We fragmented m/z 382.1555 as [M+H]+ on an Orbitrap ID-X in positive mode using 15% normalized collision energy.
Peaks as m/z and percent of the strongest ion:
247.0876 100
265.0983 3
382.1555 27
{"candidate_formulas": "C21H20FN3O3 (-1.7 ppm), C17H29Cl2NO4 (+2.3 ppm), C14H17F2N9O2 (+2.4 ppm), C10H22F3N5O7 (+2.9 ppm); 47 CHNOPSFCl formulas within 5 ppm", "formula": "C21H20FN3O3", "fragments": "247.0876 C13H12FN2O2+", "smiles": "CCCOc1cn(-c2ccc(F)cc2)nc1C(=O)Nc1cccc(C(C)=O)c1"}
